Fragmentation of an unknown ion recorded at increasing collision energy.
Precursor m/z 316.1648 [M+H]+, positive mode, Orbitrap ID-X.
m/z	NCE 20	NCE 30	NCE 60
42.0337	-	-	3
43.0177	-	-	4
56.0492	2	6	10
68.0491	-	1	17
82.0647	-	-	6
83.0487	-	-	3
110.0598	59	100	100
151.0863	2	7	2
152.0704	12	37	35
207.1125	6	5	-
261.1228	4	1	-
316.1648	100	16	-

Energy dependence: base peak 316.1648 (C17H22N3O3+) at low CE -> 110.0598 (C6H8NO+) at high CE.
Fragments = 152.0704 C8H10NO2+, 110.0598 C6H8NO+, 68.0491 C4H6N+, 56.0492 C3H6N+
Formula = C17H21N3O3
Smiles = Cc1cc(OC2CN(C(=O)CCc3c(C)noc3C)C2)ccn1
Name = 3-(3,5-dimethyl-1,2-oxazol-4-yl)-1-{3-[(2-methylpyridin-4-yl)oxy]azetidin-1-yl}propan-1-one
